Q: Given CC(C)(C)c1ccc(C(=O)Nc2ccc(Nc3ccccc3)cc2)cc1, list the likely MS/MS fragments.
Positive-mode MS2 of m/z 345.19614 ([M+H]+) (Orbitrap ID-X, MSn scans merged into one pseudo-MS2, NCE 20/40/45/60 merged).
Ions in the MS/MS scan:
{"peaks": [[91.05425, 0.19], [105.06990, 0.25], [117.06993, 0.17, "C9H9+"], [118.07773, 0.21, "C9H10+"], [146.07273, 0.12, "C10H10O+"], [161.09619, 1.00, "C11H13O+"], [183.09181, 0.43, "C12H11N2+"], [345.19649, 0.21, "C23H25N2O+"]]}
